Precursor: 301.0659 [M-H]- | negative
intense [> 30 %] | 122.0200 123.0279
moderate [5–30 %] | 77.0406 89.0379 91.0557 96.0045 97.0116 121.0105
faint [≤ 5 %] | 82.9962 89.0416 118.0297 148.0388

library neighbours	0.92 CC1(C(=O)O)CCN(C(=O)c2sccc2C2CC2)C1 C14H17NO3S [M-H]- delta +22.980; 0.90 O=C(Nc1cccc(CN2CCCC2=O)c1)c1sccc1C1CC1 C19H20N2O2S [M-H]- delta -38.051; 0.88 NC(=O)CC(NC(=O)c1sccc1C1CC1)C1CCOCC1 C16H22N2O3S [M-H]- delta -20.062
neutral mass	302.0725
formula	C15H14N2O3S
precursor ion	C15H13N2O3S-
smiles	Cc1ccc(NC(=O)c2sccc2C2CC2)cc1[N+](=O)[O-]
name	3-cyclopropyl-N-(4-methyl-3-nitrophenyl)thiophene-2-carboxamide
instrument	Bruker timsTOF Pro 2
collision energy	60 eV
ccs	172.9
